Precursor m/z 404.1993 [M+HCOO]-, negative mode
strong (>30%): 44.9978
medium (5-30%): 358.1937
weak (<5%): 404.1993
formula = C20H26FN3O2
fragments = 358.1937 C20H25FN3O2-
neutral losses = CH2O2 (formic acid from the adduct) to 358.1937
smiles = COC1CCCC1CNC(=O)C1CCN(c2ccc(C#N)cc2F)CC1
instrument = Orbitrap ID-X
collision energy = 15% (normalized)
